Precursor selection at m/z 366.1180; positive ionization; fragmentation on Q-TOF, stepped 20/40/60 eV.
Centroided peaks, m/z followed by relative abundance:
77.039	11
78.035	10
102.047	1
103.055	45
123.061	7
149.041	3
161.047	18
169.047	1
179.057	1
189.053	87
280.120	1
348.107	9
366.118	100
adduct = [M+H]+
neutral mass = 365.1100
formula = C16H14F3N5O2
rdbe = 11
smiles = Cn1nnc2c(C(=O)NCCc3ccc(OC(F)(F)F)cc3)ccnc21
